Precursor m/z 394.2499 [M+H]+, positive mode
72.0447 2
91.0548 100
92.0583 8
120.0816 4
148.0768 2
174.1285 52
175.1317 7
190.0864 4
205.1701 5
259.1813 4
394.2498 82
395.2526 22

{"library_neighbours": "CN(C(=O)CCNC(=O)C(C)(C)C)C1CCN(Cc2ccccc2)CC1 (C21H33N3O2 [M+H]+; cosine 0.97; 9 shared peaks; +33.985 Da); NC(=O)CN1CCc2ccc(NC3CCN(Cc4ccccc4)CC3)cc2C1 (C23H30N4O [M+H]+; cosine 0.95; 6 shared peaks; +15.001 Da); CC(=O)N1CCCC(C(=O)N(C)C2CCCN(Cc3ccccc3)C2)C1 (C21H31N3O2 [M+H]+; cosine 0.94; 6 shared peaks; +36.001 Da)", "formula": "C24H31N3O2", "fragments": "205.1701 C13H21N2+, 174.1285 C12H16N+, 91.0548 C7H7+", "smiles": "CN(C(=O)CCNC(=O)Cc1ccccc1)C1CCN(Cc2ccccc2)CC1", "name": "N-(1-benzylpiperidin-4-yl)-N-methyl-3-(2-phenylacetamido)propanamide", "instrument": "Bruker timsTOF Pro 2", "collision_energy": "stepped 20/40/60 eV", "ccs": "191.9"}
